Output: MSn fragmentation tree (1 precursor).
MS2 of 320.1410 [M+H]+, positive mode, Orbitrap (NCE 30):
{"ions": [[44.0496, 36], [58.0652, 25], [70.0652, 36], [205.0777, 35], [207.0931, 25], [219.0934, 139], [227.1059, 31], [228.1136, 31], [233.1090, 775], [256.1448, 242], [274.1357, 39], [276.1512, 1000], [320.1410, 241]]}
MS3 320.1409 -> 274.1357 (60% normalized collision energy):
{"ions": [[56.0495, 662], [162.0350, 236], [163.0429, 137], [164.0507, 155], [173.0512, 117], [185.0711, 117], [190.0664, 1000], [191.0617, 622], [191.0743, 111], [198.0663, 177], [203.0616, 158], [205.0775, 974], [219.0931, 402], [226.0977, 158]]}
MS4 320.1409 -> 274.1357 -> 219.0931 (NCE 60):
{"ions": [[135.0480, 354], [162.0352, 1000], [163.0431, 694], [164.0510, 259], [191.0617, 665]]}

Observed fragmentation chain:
C16H19FN3O3+ -(CH2O2)-> C15H17FN3O+ -(C3H5N)-> C12H12FN2O+
{"formula": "C16H18FN3O3", "smiles": "CCn1cc(C(=O)O)c(=O)c2cc(F)c(N3CCNCC3)cc21", "name": "norfloxacin"}
